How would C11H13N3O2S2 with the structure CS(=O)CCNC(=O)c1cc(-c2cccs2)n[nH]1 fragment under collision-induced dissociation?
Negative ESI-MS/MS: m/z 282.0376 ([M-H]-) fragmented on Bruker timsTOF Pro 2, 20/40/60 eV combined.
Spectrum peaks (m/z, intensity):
Ion m/z & Relative intensity & ion \\
282.038 & 27 & C11H12N3O2S2- \\
267.014 & 14 & C10H9N3O2S2- \\
218.040 & 100 & C10H8N3OS- \\
192.024 & 54 & C8H6N3OS- \\
149.018 & 32 & C7H5N2S- \\
107.991 & 12 &  \\
65.014 & 5 & C3HN2- \\
Ion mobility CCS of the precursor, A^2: 167.1
